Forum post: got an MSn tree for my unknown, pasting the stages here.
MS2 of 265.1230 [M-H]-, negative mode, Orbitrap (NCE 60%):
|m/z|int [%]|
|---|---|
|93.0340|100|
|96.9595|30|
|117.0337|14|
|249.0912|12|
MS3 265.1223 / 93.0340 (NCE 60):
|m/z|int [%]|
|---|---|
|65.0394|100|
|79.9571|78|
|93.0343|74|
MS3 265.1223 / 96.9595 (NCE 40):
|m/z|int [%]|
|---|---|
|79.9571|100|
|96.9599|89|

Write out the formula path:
C18H17O2-, minus C12H12O gives C6H5O-
What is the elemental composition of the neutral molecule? C18H18O2. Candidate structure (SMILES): CC=C(C(=CC)c1ccc(O)cc1)c1ccc(O)cc1. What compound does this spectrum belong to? dienestrol.
